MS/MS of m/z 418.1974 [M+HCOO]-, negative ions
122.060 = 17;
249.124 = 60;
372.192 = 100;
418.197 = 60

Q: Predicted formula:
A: C20H27N3O4
Q: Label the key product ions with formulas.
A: 372.192 C20H26N3O4-, 249.124 C13H17N2O3-, 122.060 C7H8NO-
Q: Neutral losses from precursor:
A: CH2O2 (formic acid from the adduct) to 372.192
Q: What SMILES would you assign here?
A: N(C(=O)NCC(C)(C)c1ccc2c(c1)OCCO2)C1CC(=O)N(C2CC2)C1
Q: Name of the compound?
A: 3-(1-cyclopropyl-5-oxopyrrolidin-3-yl)-1-[2-(2,3-dihydro-1,4-benzodioxin-6-yl)-2-methylpropyl]urea
Q: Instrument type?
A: Bruker timsTOF Pro 2
Q: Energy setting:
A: 20 eV
Q: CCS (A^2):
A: 203.8
